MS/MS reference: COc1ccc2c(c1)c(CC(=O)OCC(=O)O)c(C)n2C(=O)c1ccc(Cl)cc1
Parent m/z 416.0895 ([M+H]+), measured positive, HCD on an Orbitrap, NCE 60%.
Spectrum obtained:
# Tall (over 30%)
138.994
# Medium (5 to 30%)
119.085, 129.010, 139.006
# Short (up to 5%)
98.096, 174.092
